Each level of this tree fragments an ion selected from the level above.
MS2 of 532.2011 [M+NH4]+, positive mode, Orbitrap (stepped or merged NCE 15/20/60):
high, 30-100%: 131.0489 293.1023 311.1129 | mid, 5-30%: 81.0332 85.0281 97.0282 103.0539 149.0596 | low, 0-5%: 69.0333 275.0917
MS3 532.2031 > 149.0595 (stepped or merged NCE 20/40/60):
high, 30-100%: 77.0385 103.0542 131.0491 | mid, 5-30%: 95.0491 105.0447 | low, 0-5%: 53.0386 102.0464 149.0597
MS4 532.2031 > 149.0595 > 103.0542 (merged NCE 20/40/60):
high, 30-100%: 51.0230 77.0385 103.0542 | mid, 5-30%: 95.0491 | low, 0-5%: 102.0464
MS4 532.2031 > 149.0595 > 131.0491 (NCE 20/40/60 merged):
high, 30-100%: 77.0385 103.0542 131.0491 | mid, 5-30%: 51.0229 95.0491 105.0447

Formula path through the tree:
C23H34NO13+ -(C14H25NO11)-> C9H9O2+ -(CH2O2)-> C8H7+
C23H34NO13+ -(C14H25NO11)-> C9H9O2+ -(H2O)-> C9H7O+
Chemical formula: C23H30O13
Chemical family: Cinnamic acid esters
Which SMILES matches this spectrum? CC(=O)OC1C(CO)OC(CO)(OC2OC(COC(=O)C=Cc3ccccc3)C(O)C(O)C2O)C1O
